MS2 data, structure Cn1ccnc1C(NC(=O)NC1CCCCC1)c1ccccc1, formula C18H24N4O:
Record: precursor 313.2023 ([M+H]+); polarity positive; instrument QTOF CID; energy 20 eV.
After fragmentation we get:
small, 0-5%: 313.2024. medium, 5-30%: 188.1189. large, 30-100%: 171.0927	214.0980.
